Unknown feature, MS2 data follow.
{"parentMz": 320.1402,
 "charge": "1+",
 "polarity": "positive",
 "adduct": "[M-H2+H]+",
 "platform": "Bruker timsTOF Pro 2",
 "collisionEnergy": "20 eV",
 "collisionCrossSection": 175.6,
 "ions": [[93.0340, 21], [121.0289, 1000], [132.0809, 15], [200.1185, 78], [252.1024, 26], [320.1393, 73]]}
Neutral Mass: 321.1477
Precursor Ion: C19H18N3O2+
Fragments: 200.1185 C12H14N3+; 121.0289 C7H5O2+
Formula: C19H19N3O2
Rdbe: 12
Groups: amide, benzene ring, furan, pyrazole
Smiles: O=C(CCc1ccoc1)N1CC(n2cccn2)Cc2ccccc21
